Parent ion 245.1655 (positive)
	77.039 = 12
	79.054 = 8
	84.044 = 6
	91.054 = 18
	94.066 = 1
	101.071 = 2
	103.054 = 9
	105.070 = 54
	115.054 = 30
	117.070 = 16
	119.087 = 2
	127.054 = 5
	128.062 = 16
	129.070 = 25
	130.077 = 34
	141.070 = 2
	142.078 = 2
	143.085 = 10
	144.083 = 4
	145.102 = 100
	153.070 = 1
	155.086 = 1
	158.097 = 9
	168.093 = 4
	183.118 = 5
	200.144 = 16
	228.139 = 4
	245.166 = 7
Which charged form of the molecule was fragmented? [M+H]+. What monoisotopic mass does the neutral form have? 244.1576. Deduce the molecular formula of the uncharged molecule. C15H20N2O. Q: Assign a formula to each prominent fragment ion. 145.102 C11H13+, 130.077 C10H10+, 129.070 C10H9+, 115.054 C9H7+, 105.070 C8H9+. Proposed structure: C(N)(=O)C1(NC2CC(c3cccc(C)c3)C2)CC1. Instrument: Bruker timsTOF Pro 2. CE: stepped 20/40/60 eV. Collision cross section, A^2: 161.1.
